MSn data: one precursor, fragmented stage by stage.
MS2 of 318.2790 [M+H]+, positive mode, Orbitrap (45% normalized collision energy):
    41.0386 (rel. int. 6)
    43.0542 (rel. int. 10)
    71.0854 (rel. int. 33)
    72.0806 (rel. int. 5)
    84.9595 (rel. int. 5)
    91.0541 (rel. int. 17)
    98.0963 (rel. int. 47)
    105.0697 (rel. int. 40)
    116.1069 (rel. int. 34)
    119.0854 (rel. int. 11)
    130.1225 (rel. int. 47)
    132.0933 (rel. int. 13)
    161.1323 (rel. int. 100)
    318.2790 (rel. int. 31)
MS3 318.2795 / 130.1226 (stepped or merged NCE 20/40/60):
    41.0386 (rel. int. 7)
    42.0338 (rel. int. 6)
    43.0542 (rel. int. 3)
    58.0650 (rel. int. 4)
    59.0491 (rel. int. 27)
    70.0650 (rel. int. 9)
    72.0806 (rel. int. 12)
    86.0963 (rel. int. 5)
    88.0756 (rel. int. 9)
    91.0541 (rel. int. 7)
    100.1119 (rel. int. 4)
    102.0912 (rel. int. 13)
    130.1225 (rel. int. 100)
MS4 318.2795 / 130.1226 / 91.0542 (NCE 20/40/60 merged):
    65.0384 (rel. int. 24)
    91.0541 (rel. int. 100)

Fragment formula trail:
C21H36NO+, minus C14H20 gives C7H16NO+, minus H9NO gives C7H7+
1. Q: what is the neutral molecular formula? C21H35NO
2. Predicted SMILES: CCC(C)(C)c1ccc(CC(C)CN2CC(C)OC(C)C2)cc1
3. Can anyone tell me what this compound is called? Amorolfine
